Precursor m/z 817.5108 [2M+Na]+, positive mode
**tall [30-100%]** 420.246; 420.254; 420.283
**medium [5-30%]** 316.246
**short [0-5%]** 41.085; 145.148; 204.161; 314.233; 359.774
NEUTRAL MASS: 397.2590
FORMULA: C21H31N7O
SMILES: CC1(C(=O)NCC23CCCC2CN(c2ccc4nnnn4n2)C3)CCCCCC1
INSTRUMENT: Bruker timsTOF Pro 2
COLLISION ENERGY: stepped 20/40/60 eV
CCS: 225.4
